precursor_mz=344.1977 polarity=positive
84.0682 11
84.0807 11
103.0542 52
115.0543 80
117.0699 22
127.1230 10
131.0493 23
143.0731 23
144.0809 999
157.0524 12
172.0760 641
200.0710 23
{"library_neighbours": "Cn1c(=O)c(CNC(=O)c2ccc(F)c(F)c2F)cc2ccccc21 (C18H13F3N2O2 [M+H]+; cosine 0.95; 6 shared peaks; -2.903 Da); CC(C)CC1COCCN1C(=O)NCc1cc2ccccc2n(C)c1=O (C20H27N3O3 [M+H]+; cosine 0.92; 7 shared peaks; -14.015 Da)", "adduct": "[M+H]+", "neutral_mass": "343.1896", "candidate_formulas": "C12H25N9OS (+0.4 ppm), C16H26FN3O4 (-0.9 ppm), C19H25N3O3 (+2.4 ppm); 22 CHNOPSFCl formulas within 5 ppm", "formula": "C19H25N3O3", "fragments": "172.0760 C11H10NO+; 144.0809 C10H10N+", "smiles": "Cc1c(C(=O)N2CCN(CC(C)O)CC2)c2ccccc2n(C)c1=O", "instrument": "Orbitrap ID-X", "collision_energy": "NCE 60"}
